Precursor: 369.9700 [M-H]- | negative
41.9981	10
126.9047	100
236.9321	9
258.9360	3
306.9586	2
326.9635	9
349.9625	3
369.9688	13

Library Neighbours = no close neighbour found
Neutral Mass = 370.9778
Formula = C9H11FIN3O4
Fragments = 349.9625 C9H9IN3O4-; 326.9635 C8H9FIN2O3-; 236.9321 C5H3FIN2-; 126.9047 I-; 41.9981 CNO-
Neutral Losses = FH (hydrogen fluoride) to 349.9625
Rdbe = 5
Class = Pyrimidine 2-deoxyribonucleosides
Groups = alcohol, pyrimidine
Smiles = Nc1nc(=O)n(C2OC(CO)C(O)C2F)cc1I
Name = Fiacitabine
Instrument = Orbitrap ID-X, MSn scans merged into one pseudo-MS2
Collision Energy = NCE 15/20/40/60 merged
